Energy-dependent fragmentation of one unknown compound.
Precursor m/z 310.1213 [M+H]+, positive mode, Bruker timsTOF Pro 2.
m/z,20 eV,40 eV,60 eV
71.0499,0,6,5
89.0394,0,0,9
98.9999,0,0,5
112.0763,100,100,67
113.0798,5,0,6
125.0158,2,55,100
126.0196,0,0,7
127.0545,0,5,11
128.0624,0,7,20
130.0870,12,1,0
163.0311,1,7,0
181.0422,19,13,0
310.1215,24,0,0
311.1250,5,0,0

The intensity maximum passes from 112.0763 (C6H10NO+) at low energy to 125.0158 (C7H6Cl+) at high energy.
FRAGMENTS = 181.0422 C10H10ClO+; 130.0870 C6H12NO2+; 128.0624 C10H8+; 127.0545 C10H7+; 125.0158 C7H6Cl+; 112.0763 C6H10NO+
FORMULA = C16H20ClNO3
SMILES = O=C(O)CC1CC(NC(=O)CCCc2ccc(Cl)cc2)C1
